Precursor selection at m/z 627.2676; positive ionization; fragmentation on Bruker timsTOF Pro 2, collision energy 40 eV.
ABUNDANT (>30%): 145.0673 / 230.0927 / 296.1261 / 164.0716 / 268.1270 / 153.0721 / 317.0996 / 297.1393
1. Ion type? [2M+H]+
2. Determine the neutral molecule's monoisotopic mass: 313.1314
3. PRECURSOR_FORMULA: C36H39N2O8+
4. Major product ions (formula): 164.0716 C9H10NO2+, 145.0673 C10H9O+
5. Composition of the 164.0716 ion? C9H10NO2+
6. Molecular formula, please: C18H19NO4
7. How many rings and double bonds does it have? 10
8. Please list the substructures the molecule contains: carboxylic acid, amide, benzene ring, furan
9. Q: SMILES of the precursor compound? Cc1c(CNC(=O)C2CC3(C2)CC3C(=O)O)oc2ccccc12
